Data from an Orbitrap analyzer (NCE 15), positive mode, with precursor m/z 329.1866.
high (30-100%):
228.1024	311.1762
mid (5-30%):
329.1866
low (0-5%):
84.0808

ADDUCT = [M+H]+
NEUTRAL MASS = 328.1787
CANDIDATE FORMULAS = C13H30Cl2N4O (-1.0 ppm), C19H24N2O3 (+1.9 ppm), C17H26F2N2S (+2.6 ppm); 18 CHNOPSFCl formulas within 5 ppm
FORMULA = C19H24N2O3
PRECURSOR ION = C19H25N2O3+
FRAGMENTS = 311.1762 C19H23N2O2+; 228.1024 C14H14NO2+
NEUTRAL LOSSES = H2O (water) to 311.1762
SMILES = COc1ccc2c(c1)c(C(=O)NCC(O)C1CC1)c(C)n2C1CC1
